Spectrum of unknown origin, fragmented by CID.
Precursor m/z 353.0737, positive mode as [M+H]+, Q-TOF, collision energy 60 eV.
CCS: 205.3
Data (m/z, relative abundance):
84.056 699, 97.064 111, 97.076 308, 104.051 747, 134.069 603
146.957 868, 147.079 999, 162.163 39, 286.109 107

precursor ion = C13H18BrN6O+
fragments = 84.056 C3H6N3+
formula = C13H17BrN6O
groups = alcohol, aniline nitrogen, pyrimidine, aryl bromide
smiles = Cc1nnc(C2CC(O)C(CNc3ncncc3Br)C2)[nH]1
